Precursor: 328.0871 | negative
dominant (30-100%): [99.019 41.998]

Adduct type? [M+Cl]-. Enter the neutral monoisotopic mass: 293.1176. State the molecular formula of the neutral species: C14H16FN3O3. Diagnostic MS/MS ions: 41.998 = cyanate. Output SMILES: Cc1nocc1NC(=O)NCC(C)(O)c1ccc(F)cc1. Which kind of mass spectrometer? Orbitrap ID-X. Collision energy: 60% (normalized).
